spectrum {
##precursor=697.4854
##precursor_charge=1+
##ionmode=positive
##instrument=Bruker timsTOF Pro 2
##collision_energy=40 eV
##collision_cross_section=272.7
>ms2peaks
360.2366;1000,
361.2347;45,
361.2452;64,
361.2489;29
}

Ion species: [2M+Na]+. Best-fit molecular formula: C17H31N5O2. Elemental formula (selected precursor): C34H62N10NaO4+. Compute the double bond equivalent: 5.
